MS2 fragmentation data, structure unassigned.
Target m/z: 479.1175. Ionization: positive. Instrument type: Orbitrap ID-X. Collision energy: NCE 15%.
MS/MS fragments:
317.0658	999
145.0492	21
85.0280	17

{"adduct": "[M+H]+", "fragments": "317.0658 C16H13O7+", "neutral_losses": "C6H10O5 (an anhydrohexose) to 317.0658", "formula": "C22H22O12", "class": "Flavonoids / Flavonoid glycosides", "np_class": "Shikimates and Phenylpropanoids; Flavonoids; Flavonols", "groups": "phenol; alcohol; methoxy; glycoside; benzene ring", "name": "Rhamnetin 3-O-", "smiles": "COc1cc(O)c2c(=O)c(OC3OC(CO)C(O)C(O)C3O)c(-c3ccc(O)c(O)c3)oc2c1", "reported_from": "Oxytropis strobilacea, Oxytropis racemosa"}
